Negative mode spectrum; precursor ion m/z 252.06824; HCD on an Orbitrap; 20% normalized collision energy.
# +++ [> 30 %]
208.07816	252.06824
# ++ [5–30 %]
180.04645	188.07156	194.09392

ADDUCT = [M-H]-
NEUTRAL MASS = 253.0750
FORMULA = C12H12FNO4
FRAGMENTS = 208.07816 C11H11FNO2-, 188.07156 C11H10NO2-, 180.04645 C9H7FNO2-
GROUPS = carboxylic acid; amide; benzene ring; aryl fluoride
SMILES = O=C(O)c1ccc(F)c(NC(=O)C2CCCO2)c1
NAME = 4-fluoro-3-[(2S)-oxolane-2-amido]benzoic acid
